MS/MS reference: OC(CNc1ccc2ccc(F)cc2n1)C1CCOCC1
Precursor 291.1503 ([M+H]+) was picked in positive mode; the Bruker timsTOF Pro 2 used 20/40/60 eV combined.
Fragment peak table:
+++ (> 30 %) | 146.041 175.067 291.151
++ (5–30 %) | 83.049 163.067 201.083 227.099 273.140
